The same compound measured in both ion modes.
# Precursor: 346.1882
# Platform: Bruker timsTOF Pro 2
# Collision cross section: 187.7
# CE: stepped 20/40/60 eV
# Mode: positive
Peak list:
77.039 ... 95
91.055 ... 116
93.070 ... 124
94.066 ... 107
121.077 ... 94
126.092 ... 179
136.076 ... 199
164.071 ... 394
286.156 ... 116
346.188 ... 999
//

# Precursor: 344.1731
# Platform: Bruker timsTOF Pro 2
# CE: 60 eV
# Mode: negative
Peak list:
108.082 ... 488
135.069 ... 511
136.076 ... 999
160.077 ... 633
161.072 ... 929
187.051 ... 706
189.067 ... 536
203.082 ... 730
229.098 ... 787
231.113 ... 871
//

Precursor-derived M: 345.1809 from 346.1882 as [M+H]+; 345.1804 from 344.1731 as [M-H]-.
Formula: C17H23N5O3
Fragments: from the [M+H]+ precursor, 164.071 C9H10NO2+, 136.076 C8H10NO+, 121.077 C7H9N2+, 94.066 C6H8N+
Name: 4-[(3S,4S)-3-methoxy-4-(1-methyl-1H-1,2,3-triazol-4-yl)pyrrolidine-1-carbonyl]-6-(propan-2-yl)pyridin-2-ol
Smiles: COC1CN(C(=O)c2cc(O)nc(C(C)C)c2)CC1c1cn(C)nn1
